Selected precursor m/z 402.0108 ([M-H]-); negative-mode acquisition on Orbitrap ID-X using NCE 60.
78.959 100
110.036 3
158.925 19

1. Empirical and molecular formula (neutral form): C9H15N3O11P2
2. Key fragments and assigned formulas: 158.925 HO6P2-, 110.036 C4H4N3O-, 78.959 O3P-
3. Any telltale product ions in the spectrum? 78.959 = metaphosphate
4. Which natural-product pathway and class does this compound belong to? Carbohydrates > Nucleosides
5. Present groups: alcohol, phosphate, pyrimidine
6. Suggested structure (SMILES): Nc1ccn(C2OC(COP(=O)(O)OP(=O)(O)O)C(O)C2O)c(=O)n1
7. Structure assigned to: Cytidine 5'-diphosphate
8. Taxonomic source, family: Hominidae
